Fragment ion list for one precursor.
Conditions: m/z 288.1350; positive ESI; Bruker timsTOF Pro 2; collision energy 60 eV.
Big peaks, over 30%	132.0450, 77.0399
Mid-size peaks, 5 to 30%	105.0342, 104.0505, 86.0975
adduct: [M+H]+
formula: C15H17N3O3
smiles: CC1CCN(C(=O)Cn2c(=O)[nH]c(=O)c3ccccc32)C1
